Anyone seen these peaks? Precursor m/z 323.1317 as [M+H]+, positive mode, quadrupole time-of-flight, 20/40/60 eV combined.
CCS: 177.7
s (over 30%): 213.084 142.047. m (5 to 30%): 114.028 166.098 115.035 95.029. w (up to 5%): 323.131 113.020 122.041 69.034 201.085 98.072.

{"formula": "C15H16F2N4O2", "smiles": "CN(CC(=O)Nc1cc(F)cc(F)c1)Cc1noc(C2CC2)n1"}
